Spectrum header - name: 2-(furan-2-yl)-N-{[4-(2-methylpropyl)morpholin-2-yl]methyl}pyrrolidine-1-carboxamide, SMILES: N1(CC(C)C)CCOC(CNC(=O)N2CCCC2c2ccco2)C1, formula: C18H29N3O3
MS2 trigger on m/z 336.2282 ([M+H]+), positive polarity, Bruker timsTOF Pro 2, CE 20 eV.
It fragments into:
- +++ (> 30 %): 199.145 [C10H19N2O2+]
- ++ (5–30 %): 138.092 [C8H12NO+]; 336.229 [C18H30N3O3+]
- + (≤ 5 %): 121.065 [C8H9O+]; 164.071 [C9H10NO2+]; 173.165 [C9H21N2O+]
